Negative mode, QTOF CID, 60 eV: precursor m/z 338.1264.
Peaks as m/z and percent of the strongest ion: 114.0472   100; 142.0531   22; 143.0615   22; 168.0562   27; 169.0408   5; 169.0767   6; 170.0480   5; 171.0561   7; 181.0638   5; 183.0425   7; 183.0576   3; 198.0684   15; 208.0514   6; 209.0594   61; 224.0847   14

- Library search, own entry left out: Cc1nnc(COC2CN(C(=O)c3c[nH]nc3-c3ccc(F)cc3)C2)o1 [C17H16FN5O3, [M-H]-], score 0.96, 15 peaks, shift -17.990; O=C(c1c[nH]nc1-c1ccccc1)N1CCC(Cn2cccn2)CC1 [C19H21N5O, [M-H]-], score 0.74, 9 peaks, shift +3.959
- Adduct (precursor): [M-H]-
- Provide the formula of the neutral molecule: C17H17N5O3
- Exercise: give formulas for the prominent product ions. 198.0684 C11H8N3O-, 168.0562 C10H6N3-, 143.0615 C9H7N2-
- Functional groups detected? amide, benzene ring, pyrazole
- Can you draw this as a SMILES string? Cc1nnc(COC2CN(C(=O)c3c[nH]nc3-c3ccccc3)C2)o1
